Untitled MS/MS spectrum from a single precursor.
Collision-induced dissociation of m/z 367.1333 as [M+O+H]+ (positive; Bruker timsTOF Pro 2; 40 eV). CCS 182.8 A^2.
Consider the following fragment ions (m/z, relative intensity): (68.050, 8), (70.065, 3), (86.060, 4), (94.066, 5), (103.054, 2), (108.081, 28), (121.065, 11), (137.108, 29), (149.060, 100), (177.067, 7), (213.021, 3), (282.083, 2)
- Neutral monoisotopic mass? 350.1300
- Precursor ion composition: C17H23N2O5S+
- Which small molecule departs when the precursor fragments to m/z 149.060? C8H14N2O3S
- Key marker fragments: 70.065 = pyrrolinium (proline/pyrrolidine immonium)
- Molecular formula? C17H22N2O4S
- Give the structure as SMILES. O=C(O)c1cc(C)c(C)c(S(=O)(=O)N2CCC(N3CC=CC3)C2)c1
- What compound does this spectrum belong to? 3-{[3-(2,5-dihydro-1H-pyrrol-1-yl)pyrrolidin-1-yl]sulfonyl}-4,5-dimethylbenzoic acid
